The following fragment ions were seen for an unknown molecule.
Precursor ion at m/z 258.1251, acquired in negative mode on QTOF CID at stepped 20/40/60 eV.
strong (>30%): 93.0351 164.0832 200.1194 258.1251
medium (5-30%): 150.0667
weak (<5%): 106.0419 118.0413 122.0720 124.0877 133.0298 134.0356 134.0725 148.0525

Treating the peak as [M-H]- leaves a neutral of 258.1251 + 1.0073 = 259.1324 Da.
How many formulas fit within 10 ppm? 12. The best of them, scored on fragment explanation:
C14H17N3O2 +1.2 ppm, 100%
C12H22NO3P -5.2 ppm, 99%
C7H14FN9O +7.1 ppm, 100%
Tie-break: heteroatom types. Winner C14H17N3O2 (+1.2 ppm, RDBE 8); runner-up C7H14FN9O needs more element kinds.
Breaking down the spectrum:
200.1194 C12H14N3-, loss of C2H2O2
164.0832 C8H10N3O-, loss of C6H6O
150.0667 C7H8N3O-, loss of C7H8O
93.0351 C6H5O-, loss of C8H11N3O
Conclusion: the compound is CC(C)c1c[nH]nc1NC(=O)COc1ccccc1, formula C14H17N3O2.
